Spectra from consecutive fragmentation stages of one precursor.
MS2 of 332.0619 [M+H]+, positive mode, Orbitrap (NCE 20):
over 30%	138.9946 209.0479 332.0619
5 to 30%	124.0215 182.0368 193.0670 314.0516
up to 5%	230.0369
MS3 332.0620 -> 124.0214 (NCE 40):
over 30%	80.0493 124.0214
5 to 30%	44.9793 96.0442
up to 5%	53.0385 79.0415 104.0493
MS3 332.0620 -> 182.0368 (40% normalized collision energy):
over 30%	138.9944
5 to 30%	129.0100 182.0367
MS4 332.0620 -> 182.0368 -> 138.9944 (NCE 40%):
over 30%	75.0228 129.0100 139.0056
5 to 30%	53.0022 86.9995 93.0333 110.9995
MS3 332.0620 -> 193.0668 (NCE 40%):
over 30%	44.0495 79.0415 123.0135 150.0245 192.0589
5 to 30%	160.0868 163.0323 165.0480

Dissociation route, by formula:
C16H15ClN3OS+ -(C10H9ClN2O)-> C6H6NS+
C16H15ClN3OS+ -(C7H6N2S)-> C9H9ClNO+ -(C2H5N)-> C7H4ClO+
C16H15ClN3OS+ -(C7H4ClO)-> C9H11N3S+
Based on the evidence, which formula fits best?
C16H14ClN3OS
Can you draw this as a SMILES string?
O=C(c1cccc(Cl)c1)N1CCN=C1SCc1cccnc1
